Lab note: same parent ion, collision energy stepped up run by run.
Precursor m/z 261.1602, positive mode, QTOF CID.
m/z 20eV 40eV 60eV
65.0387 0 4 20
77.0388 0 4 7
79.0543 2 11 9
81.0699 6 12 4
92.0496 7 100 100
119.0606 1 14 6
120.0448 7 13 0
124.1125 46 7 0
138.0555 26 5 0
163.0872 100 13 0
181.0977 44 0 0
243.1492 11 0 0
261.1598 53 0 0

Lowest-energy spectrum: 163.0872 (C9H11N2O+) on top. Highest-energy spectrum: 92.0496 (C6H6N+) on top.
Anyone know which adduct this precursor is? [M+H]+. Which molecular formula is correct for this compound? C15H20N2O2. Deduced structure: Cc1cccc(C(=O)N2CCOC3(CCCC3)C2)n1.
